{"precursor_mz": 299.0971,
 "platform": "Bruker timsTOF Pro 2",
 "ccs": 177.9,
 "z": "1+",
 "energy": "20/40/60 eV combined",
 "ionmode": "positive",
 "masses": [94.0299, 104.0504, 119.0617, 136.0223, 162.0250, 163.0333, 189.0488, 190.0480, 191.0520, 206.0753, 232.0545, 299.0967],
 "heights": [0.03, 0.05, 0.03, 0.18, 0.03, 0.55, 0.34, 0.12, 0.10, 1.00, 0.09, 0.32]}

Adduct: [M+H]+
Candidate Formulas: C15H14N4OS (+3.3 ppm), C14H16ClFN2O2 (+4.7 ppm), C10H14F4N4S (+7.7 ppm), C12H10N8O2 (-9.6 ppm); 47 CHNOPSFCl formulas within 10 ppm
Formula: C15H14N4OS
Smiles: c1sc(C(C)NC(=O)c2ccc[nH]2)nc1-c1cccnc1
Name: N-{1-[4-(pyridin-3-yl)-1,3-thiazol-2-yl]ethyl}-1H-pyrrole-2-carboxamide
